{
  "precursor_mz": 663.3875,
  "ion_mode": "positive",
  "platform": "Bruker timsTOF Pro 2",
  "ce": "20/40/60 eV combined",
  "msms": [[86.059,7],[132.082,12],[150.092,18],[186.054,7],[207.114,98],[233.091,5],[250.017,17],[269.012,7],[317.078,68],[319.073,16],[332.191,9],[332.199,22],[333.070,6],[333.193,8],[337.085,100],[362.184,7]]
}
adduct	[2M+H]+
formula	C18H25N3O3
smiles	O=C(NCC(=O)N1CC(CO)c2ccccc21)NC1CCCCC1
